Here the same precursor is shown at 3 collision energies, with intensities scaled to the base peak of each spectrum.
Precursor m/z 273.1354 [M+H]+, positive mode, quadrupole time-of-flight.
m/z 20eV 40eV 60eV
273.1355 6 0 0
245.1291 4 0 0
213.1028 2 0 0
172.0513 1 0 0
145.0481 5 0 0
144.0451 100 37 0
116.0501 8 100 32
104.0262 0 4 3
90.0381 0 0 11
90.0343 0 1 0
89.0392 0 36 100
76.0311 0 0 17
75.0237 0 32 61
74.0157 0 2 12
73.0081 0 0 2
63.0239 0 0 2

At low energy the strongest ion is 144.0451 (C9H6NO+), but at high energy 89.0392 (C7H5+) outgrows it.
- What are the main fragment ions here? 144.0451 C9H6NO+, 116.0501 C8H6N+, 89.0392 C7H5+, 76.0311 C6H4+, 75.0237 C6H3+, 74.0157 C6H2+
- Which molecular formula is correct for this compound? C14H16N4O2
- Compound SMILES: COC1CCN(C(=O)c2cccc(-n3ccnn3)c2)C1
- What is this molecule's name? 1-{3-[(3R)-3-methoxypyrrolidine-1-carbonyl]phenyl}-1H-1,2,3-triazole
